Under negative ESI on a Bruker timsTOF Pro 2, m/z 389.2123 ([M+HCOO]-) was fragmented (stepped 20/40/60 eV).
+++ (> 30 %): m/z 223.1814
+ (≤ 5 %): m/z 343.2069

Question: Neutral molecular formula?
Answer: C17H32N2O3S
Question: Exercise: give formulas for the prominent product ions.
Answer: 223.1814 C13H23N2O-
Question: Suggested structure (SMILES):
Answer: CCN(CC(=O)NC(C)C1CC2CCC1C2)C(C)CS(C)(=O)=O
Question: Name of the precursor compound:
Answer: N-(1-{bicyclo[2.2.1]heptan-2-yl}ethyl)-2-[ethyl(1-methanesulfonylpropan-2-yl)amino]acetamide
